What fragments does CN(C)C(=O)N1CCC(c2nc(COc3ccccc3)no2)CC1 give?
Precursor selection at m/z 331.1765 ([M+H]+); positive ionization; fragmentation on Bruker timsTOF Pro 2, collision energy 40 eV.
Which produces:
| mass/charge | Abund |
| :-: | :-: |
| 67.0542 | 96 |
| 72.0445 | 996 |
| 77.0386 | 379 |
| 79.0541 | 188 |
| 84.0809 | 477 |
| 94.0654 | 185 |
| 104.0498 | 183 |
| 107.0492 | 405 |
| 110.0602 | 113 |
| 112.0759 | 476 |
| 119.0601 | 107 |
| 120.0447 | 226 |
| 132.0448 | 999 |
| 147.0560 | 382 |
| 149.0716 | 203 |
| 175.0510 | 761 |
CCS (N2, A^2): 174.4
